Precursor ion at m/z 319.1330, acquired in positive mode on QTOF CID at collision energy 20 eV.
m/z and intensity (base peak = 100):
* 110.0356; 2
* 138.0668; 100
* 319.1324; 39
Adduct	[M+H]+
Neutral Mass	318.1247
Formula	C16H19ClN4O
Groups	amide, benzene ring, aryl chloride
Smiles	C1CCCc2cc(Cl)ccc2N1C(=O)c1nn(CC)nc1C
Name	7-chloro-1-(2-ethyl-5-methyl-2H-1,2,3-triazole-4-carbonyl)-2,3,4,5-tetrahydro-1H-1-benzazepine
